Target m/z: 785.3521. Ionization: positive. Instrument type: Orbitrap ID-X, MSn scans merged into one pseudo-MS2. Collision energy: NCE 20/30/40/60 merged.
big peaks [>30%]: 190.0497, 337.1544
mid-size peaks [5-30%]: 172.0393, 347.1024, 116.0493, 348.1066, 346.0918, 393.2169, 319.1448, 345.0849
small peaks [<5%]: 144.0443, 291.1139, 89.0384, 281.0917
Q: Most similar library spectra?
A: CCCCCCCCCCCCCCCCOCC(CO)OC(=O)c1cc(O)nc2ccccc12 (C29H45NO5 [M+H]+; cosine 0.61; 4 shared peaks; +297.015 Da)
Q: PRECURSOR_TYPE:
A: [M]+
Q: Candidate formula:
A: C43H51N3O11
Q: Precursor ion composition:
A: C43H51N3O11+
Q: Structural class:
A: Macrolactams
Q: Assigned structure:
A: COC1C=COC2(C)Oc3c(C)c(O)c4c(O)c(c5c(nc6cc(C)ccn65)c4c3C2=O)NC(=O)C(C)=CC=CC(C)C(O)C(C)C(O)C(C)C(OC(C)=O)C1C
Q: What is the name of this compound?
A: Rifaximin
